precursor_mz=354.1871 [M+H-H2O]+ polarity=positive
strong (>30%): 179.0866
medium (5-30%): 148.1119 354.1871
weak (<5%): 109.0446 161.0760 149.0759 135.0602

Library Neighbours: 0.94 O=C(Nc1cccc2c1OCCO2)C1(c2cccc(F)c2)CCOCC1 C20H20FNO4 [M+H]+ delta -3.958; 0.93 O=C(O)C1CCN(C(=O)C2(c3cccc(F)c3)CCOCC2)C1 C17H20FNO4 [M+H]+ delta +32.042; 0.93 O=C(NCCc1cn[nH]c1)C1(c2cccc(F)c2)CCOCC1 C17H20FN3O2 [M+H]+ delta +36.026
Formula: C22H26FNO3
Precursor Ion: C22H25FNO2+
Fragments: 179.0866 C11H12FO+; 148.1119 C10H14N+
Name: N-[2-(3,5-dimethylphenyl)-2-hydroxyethyl]-4-(4-fluorophenyl)oxane-4-carboxamide
Smiles: Cc1cc(C)cc(C(O)CNC(=O)C2(c3ccc(F)cc3)CCOCC2)c1
Instrument: Orbitrap ID-X
Collision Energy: NCE 20
